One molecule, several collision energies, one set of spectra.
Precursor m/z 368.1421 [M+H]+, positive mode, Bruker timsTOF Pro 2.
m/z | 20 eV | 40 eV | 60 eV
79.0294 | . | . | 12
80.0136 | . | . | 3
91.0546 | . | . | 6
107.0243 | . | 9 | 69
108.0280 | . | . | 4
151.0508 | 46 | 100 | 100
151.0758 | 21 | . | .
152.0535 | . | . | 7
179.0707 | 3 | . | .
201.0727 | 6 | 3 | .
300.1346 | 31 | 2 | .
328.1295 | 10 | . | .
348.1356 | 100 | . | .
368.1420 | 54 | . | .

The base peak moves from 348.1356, C17H19FN3O4+, at the lowest energy to 151.0508, C7H7N2O2+, at the highest.
1. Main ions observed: 348.1356 C17H19FN3O4+; 328.1295 C17H18N3O4+; 300.1346 C16H18N3O3+; 151.0758 C9H11O2+; 151.0508 C7H7N2O2+; 107.0243 C5H3N2O+; 79.0294 C4H3N2+
2. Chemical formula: C17H19F2N3O4
3. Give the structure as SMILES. c1c(C(=O)NCCc2ccc(OC)c(OC(F)F)c2)nc2n1CCOC2
